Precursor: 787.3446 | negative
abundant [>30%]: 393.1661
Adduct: [2M-H]-
Formula: C20H22N6O3
Instrument: Bruker timsTOF Pro 2
Collision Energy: 20 eV
Ccs: 278.6
